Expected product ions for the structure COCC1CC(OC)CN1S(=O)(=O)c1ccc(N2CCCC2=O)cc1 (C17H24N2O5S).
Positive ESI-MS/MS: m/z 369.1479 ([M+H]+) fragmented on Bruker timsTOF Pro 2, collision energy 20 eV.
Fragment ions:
{208.043, 1.00},{337.123, 0.90},{224.038, 0.69},{369.148, 0.32},{113.084, 0.25},{114.091, 0.09},{160.076, 0.07},{305.096, 0.07},{210.060, 0.06},{176.071, 0.06},{241.134, 0.05},{273.161, 0.03}
CCS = 183.5
